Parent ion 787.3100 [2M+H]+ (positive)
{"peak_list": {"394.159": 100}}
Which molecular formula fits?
C22H23N3O2S
Elemental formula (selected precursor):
C44H47N6O4S2+
MS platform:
Bruker timsTOF Pro 2
Energy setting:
40 eV
Collision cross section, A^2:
280.6
